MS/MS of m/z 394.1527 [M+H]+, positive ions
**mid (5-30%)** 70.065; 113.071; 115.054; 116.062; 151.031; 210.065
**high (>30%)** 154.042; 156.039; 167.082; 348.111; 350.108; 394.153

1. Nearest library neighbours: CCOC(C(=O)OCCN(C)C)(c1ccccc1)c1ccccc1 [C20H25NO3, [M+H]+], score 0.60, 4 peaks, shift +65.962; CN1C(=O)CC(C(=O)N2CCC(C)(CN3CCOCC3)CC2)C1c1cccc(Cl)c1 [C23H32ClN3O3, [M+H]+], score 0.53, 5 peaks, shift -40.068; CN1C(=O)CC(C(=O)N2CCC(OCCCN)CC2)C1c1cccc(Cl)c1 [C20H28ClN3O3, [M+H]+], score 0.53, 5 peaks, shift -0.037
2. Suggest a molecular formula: C19H24ClN3O4
3. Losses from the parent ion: C2H6O (ethanol) to 348.111
4. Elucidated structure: CCOC(=O)N1CCC(NC(=O)C2CC(=O)N(C)C2c2cccc(Cl)c2)C1
5. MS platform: Bruker timsTOF Pro 2
6. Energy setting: stepped 20/40/60 eV
7. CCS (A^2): 190.2
